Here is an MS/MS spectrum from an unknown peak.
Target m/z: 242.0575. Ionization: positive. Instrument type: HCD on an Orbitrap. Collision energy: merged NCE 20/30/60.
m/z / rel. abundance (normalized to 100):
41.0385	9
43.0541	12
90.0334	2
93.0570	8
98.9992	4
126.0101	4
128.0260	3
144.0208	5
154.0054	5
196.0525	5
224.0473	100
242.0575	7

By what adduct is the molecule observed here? [M+H]+
Q: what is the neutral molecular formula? C11H12ClNO3
Best-matching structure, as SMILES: CC(C)C(=O)Nc1ccc(Cl)c(C(=O)O)c1
